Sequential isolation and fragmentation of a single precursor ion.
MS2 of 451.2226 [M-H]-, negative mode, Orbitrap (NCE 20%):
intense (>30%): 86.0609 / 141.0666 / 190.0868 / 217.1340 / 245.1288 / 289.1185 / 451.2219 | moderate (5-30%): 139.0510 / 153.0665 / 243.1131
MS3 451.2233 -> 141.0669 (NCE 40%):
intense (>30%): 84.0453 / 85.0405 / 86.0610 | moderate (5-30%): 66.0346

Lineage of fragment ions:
C26H31N2O5- -(C20H22O3)-> C6H9N2O2-
Q: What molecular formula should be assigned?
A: C26H32N2O5
Q: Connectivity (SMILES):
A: CCOC(=O)C(CCc1ccccc1)NC(C)C(=O)N(CC(=O)O)C1Cc2ccccc2C1
Q: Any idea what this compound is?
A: Delapril
